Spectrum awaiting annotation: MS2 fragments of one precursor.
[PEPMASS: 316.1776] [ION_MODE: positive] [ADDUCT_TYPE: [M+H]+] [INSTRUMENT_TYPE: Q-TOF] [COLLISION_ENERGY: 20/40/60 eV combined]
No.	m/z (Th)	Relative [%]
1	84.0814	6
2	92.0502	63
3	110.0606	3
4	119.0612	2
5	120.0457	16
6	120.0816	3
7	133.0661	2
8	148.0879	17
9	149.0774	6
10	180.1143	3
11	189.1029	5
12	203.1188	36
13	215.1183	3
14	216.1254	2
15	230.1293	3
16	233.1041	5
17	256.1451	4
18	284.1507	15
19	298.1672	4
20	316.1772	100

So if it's [M+H]+, the molecule itself is 316.1776 - 1.0073 = 315.1703 Da.
How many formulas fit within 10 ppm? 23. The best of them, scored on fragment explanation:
C13H22FN5O3 -1.1 ppm, 61%
C16H21N5O2 +2.5 ppm, 87%
C16H29NOS2 +4.0 ppm, 50%
C11H22ClN9 +5.2 ppm, 71%
m/z 284.1507 fits C15H18N5O+ from C16H21N5O2 but has no sub-formula in C11H22ClN9.
Record: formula C16H21N5O2; mass accuracy +2.5 ppm; RDBE 9; chosen by fragment support.
Fragment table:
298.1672 C16H20N5O+, loss of water (H2O)
284.1507 C15H18N5O+, loss of methanol (CH4O)
203.1188 C12H15N2O+, loss of C4H7N3O
189.1029 C11H13N2O+, loss of C5H9N3O
148.0879 C8H10N3+, loss of C8H12N2O2
120.0457 C7H6NO+, loss of C9H16N4O
110.0606 C6H8NO+, loss of C10H14N4O
92.0502 C6H6N+, loss of C10H16N4O2
84.0814 C5H10N+, loss of C11H12N4O2; tetrahydropyridinium (piperidine type)
Substructure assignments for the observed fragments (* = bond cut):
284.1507 *Cc1n[nH]c(C2CCCCN2C(=O)c2cccc(C)n2)n1
203.1188 *C1CCCCN1C(=O)c1cccc(C)n1
120.0457 *C(=O)c1cccc(C)n1
110.0606 *C(=O)N1CCCCC1*
The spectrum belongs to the C16H21N5O2 compound COCc1n[nH]c(C2CCCCN2C(=O)c2cccc(C)n2)n1.
